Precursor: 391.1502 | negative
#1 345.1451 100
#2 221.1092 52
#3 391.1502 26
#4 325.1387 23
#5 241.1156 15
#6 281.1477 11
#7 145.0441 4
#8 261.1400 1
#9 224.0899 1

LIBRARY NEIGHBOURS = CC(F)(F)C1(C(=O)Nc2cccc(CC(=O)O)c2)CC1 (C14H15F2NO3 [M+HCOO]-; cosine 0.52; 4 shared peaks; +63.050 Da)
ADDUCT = [M+HCOO]-
NEUTRAL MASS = 346.1527
FORMULA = C16H24F2N2O2S
FRAGMENTS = 345.1451 C16H23F2N2O2S-; 325.1387 C16H22FN2O2S-; 281.1477 C15H19F2N2O-; 241.1156 C12H15F2N2O-; 221.1092 C12H14FN2O-
SMILES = C(C)(CS(C)=O)NC(=O)NC(c1ccc(F)cc1F)C(C)(C)C
INSTRUMENT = Bruker timsTOF Pro 2
COLLISION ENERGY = 20 eV
CCS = 189.4
